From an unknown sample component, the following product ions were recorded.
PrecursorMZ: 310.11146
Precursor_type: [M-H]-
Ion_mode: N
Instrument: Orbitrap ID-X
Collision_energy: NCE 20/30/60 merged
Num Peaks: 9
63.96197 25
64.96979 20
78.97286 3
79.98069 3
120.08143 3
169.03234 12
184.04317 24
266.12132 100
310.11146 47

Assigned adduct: [M-H]-. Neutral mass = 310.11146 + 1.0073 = 311.1187 Da.
Elemental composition C15H21NO4S (-1.3 ppm, RDBE 6), picked from 16 formulas within 5 ppm.
Which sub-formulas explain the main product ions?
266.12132 C14H20NO2S-, loss of carbon dioxide (CO2)
184.04317 C8H10NO2S-, loss of C7H10O2
169.03234 C8H9O2S-, loss of C7H11NO2
79.98069 H2NO2S-, loss of C15H18O2
64.96979 HO2S-, loss of C15H19NO2
63.96197 O2S-, loss of C15H20NO2
Annotated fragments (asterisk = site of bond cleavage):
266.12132 *CCC1CCCN1S(=O)(=O)c1cc(C)ccc1C
184.04317 *N(*)S(=O)(=O)c1cc(C)ccc1C
169.03234 *S(=O)(=O)c1cc(C)ccc1C
So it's Cc1ccc(C)c(S(=O)(=O)N2CCCC2CCC(=O)O)c1, which fits C15H21NO4S.
